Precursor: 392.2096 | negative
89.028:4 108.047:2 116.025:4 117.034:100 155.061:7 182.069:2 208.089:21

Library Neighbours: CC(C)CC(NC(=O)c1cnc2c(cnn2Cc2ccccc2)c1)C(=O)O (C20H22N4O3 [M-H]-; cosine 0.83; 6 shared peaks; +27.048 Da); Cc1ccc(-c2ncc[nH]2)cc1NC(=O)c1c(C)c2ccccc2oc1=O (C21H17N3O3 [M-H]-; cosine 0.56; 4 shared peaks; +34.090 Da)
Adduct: [M-H]-
Neutral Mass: 393.2165
Formula: C22H27N5O2
Precursor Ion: C22H26N5O2-
Groups: amide; tertiary amine; benzene ring; pyridine; pyrazole
Smiles: CN(C)C1(CNC(=O)c2cnc3c(cnn3Cc3ccccc3)c2)CCOCC1
Name: 1-benzyl-N-{[4-(dimethylamino)oxan-4-yl]methyl}-1H-pyrazolo[3,4-b]pyridine-5-carboxamide
Instrument: Bruker timsTOF Pro 2
Collision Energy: 60 eV
Ccs: 208.1
